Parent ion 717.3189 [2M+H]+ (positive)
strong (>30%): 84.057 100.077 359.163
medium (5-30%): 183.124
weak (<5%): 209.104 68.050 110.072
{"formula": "C17H19FN6O2", "precursor_ion": "C34H39F2N12O4+", "fragments": "359.163 C17H20FN6O2+, 100.077 C5H10NO+, 84.057 C3H6N3+", "smiles": "COC1CC(c2nncn2C)N(C(=O)NCc2ccc(C#N)c(F)c2)C1", "instrument": "Bruker timsTOF Pro 2", "collision_energy": "60 eV", "ccs": "253.4"}
